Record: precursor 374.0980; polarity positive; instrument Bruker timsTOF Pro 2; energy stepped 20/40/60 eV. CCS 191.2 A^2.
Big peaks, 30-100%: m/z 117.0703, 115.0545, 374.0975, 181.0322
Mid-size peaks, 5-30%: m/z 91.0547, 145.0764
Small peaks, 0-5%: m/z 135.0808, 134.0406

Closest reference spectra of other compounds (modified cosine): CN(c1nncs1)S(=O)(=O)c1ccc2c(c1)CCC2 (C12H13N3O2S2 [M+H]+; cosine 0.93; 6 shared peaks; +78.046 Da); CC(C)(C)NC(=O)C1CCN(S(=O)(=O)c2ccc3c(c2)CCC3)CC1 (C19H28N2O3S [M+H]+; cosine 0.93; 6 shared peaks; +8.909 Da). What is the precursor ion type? [M+H]+. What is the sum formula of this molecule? C18H16FN3O3S. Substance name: N-[5-(5-fluoro-2-methylphenyl)-1,3,4-oxadiazol-2-yl]-2,3-dihydro-1H-indene-5-sulfonamide. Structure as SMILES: n1nc(NS(=O)(=O)c2ccc3c(c2)CCC3)oc1-c1cc(F)ccc1C.
